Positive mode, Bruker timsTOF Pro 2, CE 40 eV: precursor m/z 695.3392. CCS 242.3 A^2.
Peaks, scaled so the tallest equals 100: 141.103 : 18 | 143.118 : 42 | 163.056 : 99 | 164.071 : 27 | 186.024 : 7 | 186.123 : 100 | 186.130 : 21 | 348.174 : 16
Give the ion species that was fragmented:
[2M+H]+
Which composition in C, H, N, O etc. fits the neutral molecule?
C18H22FN3O3
Notes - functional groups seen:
lactam, urea, benzene ring, furan, aryl fluoride
Top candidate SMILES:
CCN1CCCN(C(=O)NC(C)c2cc3cccc(F)c3o2)CC1=O
